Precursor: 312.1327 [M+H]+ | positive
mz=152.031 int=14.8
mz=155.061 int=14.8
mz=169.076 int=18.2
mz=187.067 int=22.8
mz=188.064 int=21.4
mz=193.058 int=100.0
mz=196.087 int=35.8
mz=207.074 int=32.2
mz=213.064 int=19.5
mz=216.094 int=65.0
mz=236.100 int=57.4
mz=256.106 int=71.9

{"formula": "C15H16F3N3O", "rdbe": "8", "smiles": "CCC(=O)N1CCN(c2ccc(C#N)cc2C(F)(F)F)CC1", "name": "4-(4-propanoylpiperazin-1-yl)-3-(trifluoromethyl)benzonitrile", "instrument": "Bruker timsTOF Pro 2", "collision_energy": "40 eV", "ccs": "171.5"}
